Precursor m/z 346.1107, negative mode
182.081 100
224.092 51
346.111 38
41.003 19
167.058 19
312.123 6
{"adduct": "[M-H]-", "candidate_formulas": "C9H20F2N5O5P (+2.8 ppm), C18H21NO4S (-3.3 ppm), C10H23ClFN5O3S (-4.1 ppm); 37 CHNOPSFCl formulas within 5 ppm", "formula": "C18H21NO4S", "precursor_ion": "C18H20NO4S-", "smiles": "COc1cc(NC(=O)CSCc2ccccc2)cc(OC)c1OC", "instrument": "Orbitrap ID-X", "collision_energy": "15% (normalized)"}
